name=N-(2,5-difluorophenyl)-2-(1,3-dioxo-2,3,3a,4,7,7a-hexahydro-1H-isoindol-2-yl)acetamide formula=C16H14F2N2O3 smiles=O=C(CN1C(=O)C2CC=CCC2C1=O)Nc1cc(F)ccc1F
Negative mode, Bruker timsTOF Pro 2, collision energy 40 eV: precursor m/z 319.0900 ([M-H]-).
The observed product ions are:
productMz <- c(84.010, 96.009, 125.027, 128.032, 136.021, 136.026, 150.056, 154.010, 154.013, 162.057, 164.071, 164.074, 165.048, 185.053, 190.053)
int <- c(5, 6, 2, 27, 14, 4, 100, 4, 2, 3, 3, 4, 3, 3, 4)
label <- c(NA, "C4H2NO2-", "C9H3N-", "C6H4F2N-", "C7H3FNO-", "C6H4N2O2-", "C8H8NO2-", NA, NA, NA, "C9H10NO2-", NA, NA, "C8H7F2N2O-", NA)
